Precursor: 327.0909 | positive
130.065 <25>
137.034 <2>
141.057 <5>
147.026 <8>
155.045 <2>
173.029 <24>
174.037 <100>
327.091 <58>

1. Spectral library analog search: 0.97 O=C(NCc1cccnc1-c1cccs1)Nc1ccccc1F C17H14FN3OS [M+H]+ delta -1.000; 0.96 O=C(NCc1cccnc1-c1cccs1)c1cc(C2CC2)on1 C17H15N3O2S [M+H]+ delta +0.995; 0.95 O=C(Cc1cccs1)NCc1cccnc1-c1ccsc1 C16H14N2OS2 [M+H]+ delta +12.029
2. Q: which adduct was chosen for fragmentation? [M+H]+
3. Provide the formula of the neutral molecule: C16H14N4O2S
4. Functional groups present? amide; pyridine; thiophene
5. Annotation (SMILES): Cn1nc(C(=O)NCc2cccnc2-c2cccs2)ccc1=O
6. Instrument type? Orbitrap ID-X
7. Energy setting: NCE 20/45/60 merged
